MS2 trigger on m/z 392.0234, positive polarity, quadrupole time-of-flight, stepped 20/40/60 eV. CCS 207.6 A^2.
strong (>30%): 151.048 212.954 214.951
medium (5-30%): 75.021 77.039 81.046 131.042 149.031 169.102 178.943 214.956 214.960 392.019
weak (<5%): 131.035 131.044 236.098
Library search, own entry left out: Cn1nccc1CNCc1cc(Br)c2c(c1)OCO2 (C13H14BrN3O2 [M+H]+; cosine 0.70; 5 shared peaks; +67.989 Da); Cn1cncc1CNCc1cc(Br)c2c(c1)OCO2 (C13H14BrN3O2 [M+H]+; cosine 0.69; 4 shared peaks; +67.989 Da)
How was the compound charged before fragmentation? [M+H]+
Anyone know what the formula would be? C14H13BrF3N3O2
Identify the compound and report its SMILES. Cn1ncc(C(F)(F)F)c1CNCc1cc(Br)c2c(c1)OCO2
